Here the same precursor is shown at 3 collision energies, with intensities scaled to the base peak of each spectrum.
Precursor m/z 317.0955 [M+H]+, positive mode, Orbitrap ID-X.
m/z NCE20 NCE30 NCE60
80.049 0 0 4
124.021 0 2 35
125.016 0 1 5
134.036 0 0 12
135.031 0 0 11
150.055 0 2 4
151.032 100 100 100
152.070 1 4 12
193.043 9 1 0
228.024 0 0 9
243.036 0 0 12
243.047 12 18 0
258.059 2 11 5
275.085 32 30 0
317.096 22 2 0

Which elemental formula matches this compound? C16H16N2O3S
Structure, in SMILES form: COc1ccc(C2CC(c3ccsc3)=NN2C(C)=O)cc1O
